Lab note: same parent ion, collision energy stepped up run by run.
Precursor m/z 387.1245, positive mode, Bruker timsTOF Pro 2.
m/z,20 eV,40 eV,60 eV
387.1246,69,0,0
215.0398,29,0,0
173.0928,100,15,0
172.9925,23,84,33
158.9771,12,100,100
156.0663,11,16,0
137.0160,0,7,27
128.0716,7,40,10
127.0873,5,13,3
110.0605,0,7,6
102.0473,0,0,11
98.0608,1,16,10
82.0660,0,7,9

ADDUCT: [M+H]+
FRAGMENTS: 215.0398 C11H13Cl2+, 173.0928 C7H13N2O3+, 156.0663 C7H10NO3+, 128.0716 C6H10NO2+, 127.0873 C6H11N2O+, 98.0608 C5H8NO+
FORMULA: C18H24Cl2N2O3
SMILES: CCC(CC)(NC(=O)C1CCC(C(=O)O)NC1)c1ccc(Cl)c(Cl)c1
